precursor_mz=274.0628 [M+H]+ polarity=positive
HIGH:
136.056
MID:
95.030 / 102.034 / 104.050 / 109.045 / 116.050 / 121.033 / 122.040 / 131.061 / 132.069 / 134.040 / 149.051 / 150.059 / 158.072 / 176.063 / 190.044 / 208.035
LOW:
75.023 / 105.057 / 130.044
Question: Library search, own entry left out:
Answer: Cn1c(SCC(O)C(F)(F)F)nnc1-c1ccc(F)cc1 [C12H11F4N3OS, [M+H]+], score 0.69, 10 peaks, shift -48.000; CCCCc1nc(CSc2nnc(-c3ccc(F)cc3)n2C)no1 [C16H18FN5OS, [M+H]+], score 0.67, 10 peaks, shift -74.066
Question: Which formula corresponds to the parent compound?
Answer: C11H10F3N3S
Question: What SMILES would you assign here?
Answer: Cn1c(SCC(F)F)nnc1-c1ccccc1F
Question: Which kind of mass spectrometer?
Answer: Bruker timsTOF Pro 2
Question: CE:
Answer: 60 eV
Question: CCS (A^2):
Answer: 152.9
